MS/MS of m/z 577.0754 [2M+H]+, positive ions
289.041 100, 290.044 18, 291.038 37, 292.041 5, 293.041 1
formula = C11H13ClN2O3S
precursor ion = C22H27Cl2N4O6S2+
rdbe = 6
instrument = Bruker timsTOF Pro 2
collision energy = 20 eV
ccs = 213.6
